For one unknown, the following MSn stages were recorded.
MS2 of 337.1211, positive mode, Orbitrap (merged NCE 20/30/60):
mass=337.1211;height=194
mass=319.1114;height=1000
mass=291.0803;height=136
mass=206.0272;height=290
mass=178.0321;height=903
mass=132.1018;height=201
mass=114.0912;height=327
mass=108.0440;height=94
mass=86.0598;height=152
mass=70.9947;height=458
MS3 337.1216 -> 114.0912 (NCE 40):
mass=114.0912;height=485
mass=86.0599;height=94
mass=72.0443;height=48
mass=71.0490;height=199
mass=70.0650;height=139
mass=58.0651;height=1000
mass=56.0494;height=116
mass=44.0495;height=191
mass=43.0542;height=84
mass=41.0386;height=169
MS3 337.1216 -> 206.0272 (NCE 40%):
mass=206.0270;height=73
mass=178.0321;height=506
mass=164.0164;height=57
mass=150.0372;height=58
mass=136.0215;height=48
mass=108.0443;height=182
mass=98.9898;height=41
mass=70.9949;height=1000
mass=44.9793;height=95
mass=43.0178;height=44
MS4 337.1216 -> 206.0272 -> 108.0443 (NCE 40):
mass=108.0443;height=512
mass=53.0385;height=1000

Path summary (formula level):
C16H21N2O4S+ -(C10H9NO3S)-> C6H12NO+
C16H21N2O4S+ -(C6H13NO2)-> C10H8NO2S+ -(C4H2OS)-> C6H6NO+
1. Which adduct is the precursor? [M+H]+
2. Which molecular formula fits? C16H20N2O4S
3. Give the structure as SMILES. Cc1ccc(-c2nc(CC(=O)N3CCOCC3CCO)cs2)o1
